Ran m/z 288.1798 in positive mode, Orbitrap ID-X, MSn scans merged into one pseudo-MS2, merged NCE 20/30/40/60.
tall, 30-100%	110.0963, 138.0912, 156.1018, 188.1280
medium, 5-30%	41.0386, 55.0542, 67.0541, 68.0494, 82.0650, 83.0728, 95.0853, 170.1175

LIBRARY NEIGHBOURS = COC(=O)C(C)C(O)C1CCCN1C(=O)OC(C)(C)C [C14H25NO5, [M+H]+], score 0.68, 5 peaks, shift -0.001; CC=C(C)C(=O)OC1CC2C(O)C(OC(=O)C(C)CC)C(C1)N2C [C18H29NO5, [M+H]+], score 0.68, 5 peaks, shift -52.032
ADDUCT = [M+H]+
FORMULA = C14H25NO5
FRAGMENTS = 188.1280 C9H18NO3+, 156.1018 C8H14NO2+, 138.0912 C8H12NO+, 110.0963 C7H12N+, 95.0853 C7H11+
NEUTRAL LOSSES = C5H8O2 (a Boc group, as isobutene + CO2) to 188.1280
SMILES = COC(C(C)C(=O)O)C1CCCN1C(=O)OC(C)(C)C
